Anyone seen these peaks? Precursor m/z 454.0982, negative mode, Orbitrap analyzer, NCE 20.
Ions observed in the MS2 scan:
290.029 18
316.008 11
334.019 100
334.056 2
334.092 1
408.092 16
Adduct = [M+HCOO]-
Formula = C18H24BrN3O3
Smiles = CC(C)(C)OC(=O)N1C2CCC(C2)C1C(=O)Nc1ccc(Br)cc1N
